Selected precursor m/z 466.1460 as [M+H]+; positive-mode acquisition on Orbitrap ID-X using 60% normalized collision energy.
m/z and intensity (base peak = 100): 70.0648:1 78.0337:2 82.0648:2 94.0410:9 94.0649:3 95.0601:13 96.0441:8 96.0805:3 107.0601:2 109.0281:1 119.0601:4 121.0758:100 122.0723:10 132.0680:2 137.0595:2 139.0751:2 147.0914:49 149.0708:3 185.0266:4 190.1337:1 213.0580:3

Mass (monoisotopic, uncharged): 465.1392. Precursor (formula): C21H28N3O5S2+. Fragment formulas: 147.0914 C9H11N2+, 121.0758 C7H9N2+, 95.0601 C5H7N2+. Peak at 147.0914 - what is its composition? C9H11N2+. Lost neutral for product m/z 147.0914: C12H17NO5S2. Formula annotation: C21H27N3O5S2. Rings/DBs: 10. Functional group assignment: sulfone; tertiary amine; benzene ring; pyridine; piperazine. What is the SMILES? CCOc1ccc(S(=O)(=O)C2CS(=O)(=O)CC2N2CCN(c3ccccn3)CC2)cc1.
